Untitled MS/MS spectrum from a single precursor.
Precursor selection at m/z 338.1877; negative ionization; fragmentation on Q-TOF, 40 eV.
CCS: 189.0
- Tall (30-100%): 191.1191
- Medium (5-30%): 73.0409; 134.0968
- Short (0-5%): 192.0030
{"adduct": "[M-H]-", "formula": "C20H25N3O2", "smiles": "Cc1ccc(CNC(=O)NCC(=O)NCCCc2ccccc2)cc1", "name": "2-({[(4-methylphenyl)methyl]carbamoyl}amino)-N-(3-phenylpropyl)acetamide"}
